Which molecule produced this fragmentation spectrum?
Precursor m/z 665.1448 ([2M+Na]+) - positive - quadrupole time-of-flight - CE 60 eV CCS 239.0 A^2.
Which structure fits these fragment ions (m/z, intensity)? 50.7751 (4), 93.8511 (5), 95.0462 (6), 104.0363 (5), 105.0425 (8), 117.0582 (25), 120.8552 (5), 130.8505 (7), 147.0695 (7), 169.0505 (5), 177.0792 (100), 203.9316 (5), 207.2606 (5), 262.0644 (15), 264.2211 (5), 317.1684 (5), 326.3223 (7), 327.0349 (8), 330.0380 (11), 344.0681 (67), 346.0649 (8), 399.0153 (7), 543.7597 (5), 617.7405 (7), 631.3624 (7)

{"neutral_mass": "321.0783", "precursor_ion": "C28H30N6NaO8S2+", "fragments": "262.0644 C12H12N3O2S+; 117.0582 C8H7N+; 105.0425 C4H6N2Na+; 95.0462 C4H8NaO+", "formula": "C14H15N3O4S", "rdbe": "9", "groups": "carboxylic acid; aniline nitrogen; sulfonamide; benzene ring; pyrazole", "smiles": "Cn1ccc(S(=O)(=O)N2CC(CC(=O)O)c3ccccc32)n1"}
